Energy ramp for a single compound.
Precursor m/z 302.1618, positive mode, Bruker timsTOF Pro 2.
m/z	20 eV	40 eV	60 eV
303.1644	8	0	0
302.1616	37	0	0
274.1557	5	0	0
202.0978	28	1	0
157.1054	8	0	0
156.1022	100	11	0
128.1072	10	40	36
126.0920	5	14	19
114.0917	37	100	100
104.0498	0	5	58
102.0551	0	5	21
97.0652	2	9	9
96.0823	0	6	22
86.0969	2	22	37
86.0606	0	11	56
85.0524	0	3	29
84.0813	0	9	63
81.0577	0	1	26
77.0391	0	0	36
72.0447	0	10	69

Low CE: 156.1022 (C8H14NO2+) most intense. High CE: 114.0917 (C6H12NO+) most intense.
{"adduct": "[M+H]+", "formula": "C15H19N5O2", "smiles": "CC1(C)COCCN1C(=O)Cn1nnc(-c2ccccc2)n1"}
